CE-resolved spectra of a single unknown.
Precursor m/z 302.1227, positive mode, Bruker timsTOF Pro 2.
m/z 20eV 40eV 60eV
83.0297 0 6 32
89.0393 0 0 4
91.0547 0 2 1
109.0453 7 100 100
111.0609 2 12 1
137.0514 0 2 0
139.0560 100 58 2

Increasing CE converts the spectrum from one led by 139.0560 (C8H8FO+) to one led by 109.0453 (C7H6F+).
1. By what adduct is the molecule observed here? [M+H]+
2. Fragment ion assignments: 139.0560 C8H8FO+, 111.0609 C7H8F+, 109.0453 C7H6F+, 83.0297 C5H4F+
3. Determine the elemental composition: C14H20FNO3S
4. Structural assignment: Fc1ccc(OC)c(CS(=O)CC(=O)NCC(C)C)c1
